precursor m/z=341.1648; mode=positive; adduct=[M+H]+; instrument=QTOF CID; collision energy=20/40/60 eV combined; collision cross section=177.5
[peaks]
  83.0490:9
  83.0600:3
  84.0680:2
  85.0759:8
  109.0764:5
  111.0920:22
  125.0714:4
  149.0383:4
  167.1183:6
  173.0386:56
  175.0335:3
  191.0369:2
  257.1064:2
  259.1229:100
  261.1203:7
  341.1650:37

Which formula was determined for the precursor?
C15H25N4O3S+
What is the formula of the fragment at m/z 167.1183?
C9H15N2O+
Fragment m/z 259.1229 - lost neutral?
C5H6O
Which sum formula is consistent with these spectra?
C15H24N4O3S
RDBE:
6
Substructure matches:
amide, sulfonamide, piperazine, pyrazole
Top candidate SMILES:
Cc1nn(C)c(C)c1S(=O)(=O)N1CCN(C(=O)C2CCC2)CC1
